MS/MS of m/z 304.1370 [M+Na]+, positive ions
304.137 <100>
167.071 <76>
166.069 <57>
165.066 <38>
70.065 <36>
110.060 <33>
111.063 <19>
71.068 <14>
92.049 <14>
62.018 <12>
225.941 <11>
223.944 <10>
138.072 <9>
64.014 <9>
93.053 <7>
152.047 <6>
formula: C12H19N5O3
fragments: 110.060 C6H8NO+, 92.049 C6H6N+, 70.065 C4H8N+
smiles: CC(C)(C)n1nnc(C(=O)N2CCCCC2C(=O)O)n1
instrument: Orbitrap ID-X
collision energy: merged NCE 20/30/60
